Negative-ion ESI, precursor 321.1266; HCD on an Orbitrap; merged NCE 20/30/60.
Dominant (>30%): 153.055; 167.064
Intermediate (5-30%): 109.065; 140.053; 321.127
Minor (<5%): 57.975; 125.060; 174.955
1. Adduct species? [M-H]-
2. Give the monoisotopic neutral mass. 322.1351
3. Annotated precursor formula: C16H21N2O3S-
4. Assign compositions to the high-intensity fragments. 167.064 C8H11N2S-; 153.055 C8H9O3-; 140.053 C7H10NS-; 109.065 C7H9O-
5. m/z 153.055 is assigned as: C8H9O3-
6. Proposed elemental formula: C16H22N2O3S
7. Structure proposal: CC1CCc2nc(NC(=O)C3CCCCC3C(=O)O)sc2C1
